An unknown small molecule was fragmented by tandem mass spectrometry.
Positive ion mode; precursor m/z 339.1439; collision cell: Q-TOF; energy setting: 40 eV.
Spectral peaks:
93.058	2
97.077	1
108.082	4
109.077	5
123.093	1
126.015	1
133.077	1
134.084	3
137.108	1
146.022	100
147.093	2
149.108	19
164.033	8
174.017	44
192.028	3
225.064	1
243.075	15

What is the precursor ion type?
[M+H]+
Precursor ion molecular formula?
C16H18F3N4O+
Which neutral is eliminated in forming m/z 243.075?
C5H8N2
Provide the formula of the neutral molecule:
C16H17F3N4O
Give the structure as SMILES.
Cc1n[nH]c(C)c1C1CCCN1C(=O)c1ccc(C(F)(F)F)cn1
Which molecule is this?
2-[2-(3,5-dimethyl-1H-pyrazol-4-yl)pyrrolidine-1-carbonyl]-5-(trifluoromethyl)pyridine
